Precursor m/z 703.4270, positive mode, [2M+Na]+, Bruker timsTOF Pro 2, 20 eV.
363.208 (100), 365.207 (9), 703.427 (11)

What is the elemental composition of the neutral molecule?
C18H32N2O2S
Double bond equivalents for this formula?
4
